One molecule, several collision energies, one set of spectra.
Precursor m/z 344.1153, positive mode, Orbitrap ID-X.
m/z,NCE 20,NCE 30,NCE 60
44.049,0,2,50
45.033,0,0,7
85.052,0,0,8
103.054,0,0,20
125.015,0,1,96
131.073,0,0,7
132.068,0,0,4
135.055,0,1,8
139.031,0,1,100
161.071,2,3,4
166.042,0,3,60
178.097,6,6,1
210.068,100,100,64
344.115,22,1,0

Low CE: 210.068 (C11H13ClNO+) most intense. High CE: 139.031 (C8H8Cl+) most intense.
1. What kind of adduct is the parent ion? [M+H]+
2. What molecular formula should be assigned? C18H18ClN3O2
3. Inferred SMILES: O=C(CCc1cccc(Cl)c1)NCCn1cc(-c2ccoc2)cn1
